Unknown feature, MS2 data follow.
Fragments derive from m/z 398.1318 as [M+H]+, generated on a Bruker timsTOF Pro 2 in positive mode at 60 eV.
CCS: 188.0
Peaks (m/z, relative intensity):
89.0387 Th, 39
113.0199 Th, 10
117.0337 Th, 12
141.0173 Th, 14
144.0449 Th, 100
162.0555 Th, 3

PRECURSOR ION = C21H18F2N3O3+
FRAGMENTS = 144.0449 C9H6NO+; 113.0199 C6H3F2+
FORMULA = C21H17F2N3O3
GROUPS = amide; benzene ring; pyridine; piperazine; aryl fluoride
SMILES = O=C(c1ccc(F)c(F)c1)N1CCN(C(=O)c2cc3ccccc3c(=O)[nH]2)CC1
